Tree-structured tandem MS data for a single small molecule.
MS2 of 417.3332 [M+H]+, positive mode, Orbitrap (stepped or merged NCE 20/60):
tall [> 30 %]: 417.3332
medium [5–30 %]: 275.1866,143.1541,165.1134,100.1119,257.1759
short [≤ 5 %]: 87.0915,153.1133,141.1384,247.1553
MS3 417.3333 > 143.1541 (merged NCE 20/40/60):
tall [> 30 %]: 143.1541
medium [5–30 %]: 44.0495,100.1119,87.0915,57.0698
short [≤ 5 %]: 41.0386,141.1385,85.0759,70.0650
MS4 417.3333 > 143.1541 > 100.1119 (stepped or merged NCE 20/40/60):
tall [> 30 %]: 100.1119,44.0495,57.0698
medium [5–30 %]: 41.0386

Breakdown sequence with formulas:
C23H41N6O+ -(C15H22N4O)-> C8H19N2+ -(C2H5N)-> C6H14N+
Predicted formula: C23H40N6O. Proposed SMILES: CCCCN1CCN(C(=O)CCC2CCN(c3cc(NCCC)ncn3)CC2)CC1. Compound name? 1-(4-BUTYLPIPERAZIN-1-YL)-3-{1-[6-(PROPYLAMINO)PYRIMIDIN-4-YL]PIPERIDIN-4-YL}PROPAN-1-ONE.
